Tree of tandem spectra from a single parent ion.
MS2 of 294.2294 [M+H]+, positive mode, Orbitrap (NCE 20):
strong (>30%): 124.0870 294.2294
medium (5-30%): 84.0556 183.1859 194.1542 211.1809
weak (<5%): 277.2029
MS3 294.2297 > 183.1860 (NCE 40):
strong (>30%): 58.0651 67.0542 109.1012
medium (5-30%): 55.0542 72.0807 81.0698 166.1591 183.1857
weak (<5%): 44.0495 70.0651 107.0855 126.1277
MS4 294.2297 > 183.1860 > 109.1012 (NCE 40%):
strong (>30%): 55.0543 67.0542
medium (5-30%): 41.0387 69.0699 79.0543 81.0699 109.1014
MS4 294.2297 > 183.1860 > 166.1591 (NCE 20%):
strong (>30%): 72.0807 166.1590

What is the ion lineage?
C15H28N5O+ -(C4H5N3O)-> C11H23N2+ -(C3H10N2)-> C8H13+
C15H28N5O+ -(C4H5N3O)-> C11H23N2+ -(H3N)-> C11H20N+
FORMULA	C15H27N5O
SMILES	CC(C)(C(=O)NCC1CCC(CN)CC1)n1ccc(N)n1
